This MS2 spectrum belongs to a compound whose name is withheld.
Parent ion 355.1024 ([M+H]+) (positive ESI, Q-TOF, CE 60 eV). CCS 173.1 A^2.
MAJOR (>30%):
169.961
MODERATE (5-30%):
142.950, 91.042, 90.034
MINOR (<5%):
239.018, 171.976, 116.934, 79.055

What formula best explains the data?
C16H23BrN2O2
SMILES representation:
CC1(O)CCOCC1C1CCCN1Cc1cncc(Br)c1
Which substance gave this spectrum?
3-{1-[(5-bromopyridin-3-yl)methyl]pyrrolidin-2-yl}-4-methyloxan-4-ol
